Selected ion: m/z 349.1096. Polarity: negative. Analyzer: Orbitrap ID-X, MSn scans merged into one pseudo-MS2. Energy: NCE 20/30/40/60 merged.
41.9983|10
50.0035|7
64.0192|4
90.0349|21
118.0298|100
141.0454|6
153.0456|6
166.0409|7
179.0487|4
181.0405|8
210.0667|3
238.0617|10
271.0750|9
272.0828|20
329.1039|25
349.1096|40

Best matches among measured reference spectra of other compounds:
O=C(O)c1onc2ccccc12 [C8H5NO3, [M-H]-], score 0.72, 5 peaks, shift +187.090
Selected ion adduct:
[M-H]-
Formula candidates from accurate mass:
C11H25ClFN2O5P (-1.4 ppm), C19H15FN4O2 (-2.9 ppm), C16H24F2O2S2 (-4.9 ppm); 51 CHNOPSFCl formulas within 5 ppm
State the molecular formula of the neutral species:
C19H15FN4O2
Any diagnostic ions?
41.9983 = cyanate
Canonical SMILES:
Cc1nnc(-c2ccc3ccn(CC(=O)Nc4ccccc4F)c3c2)o1
